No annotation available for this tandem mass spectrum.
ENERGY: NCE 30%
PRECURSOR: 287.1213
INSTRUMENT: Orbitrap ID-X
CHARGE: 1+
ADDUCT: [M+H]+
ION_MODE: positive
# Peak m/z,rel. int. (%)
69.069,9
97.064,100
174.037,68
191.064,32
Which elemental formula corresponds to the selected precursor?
C16H19N2OS+
Fragment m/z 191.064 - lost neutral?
C6H8O
Molecular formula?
C16H18N2OS
Write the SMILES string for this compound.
CC1(C)CC1C(=O)NCc1csc(-c2ccccc2)n1
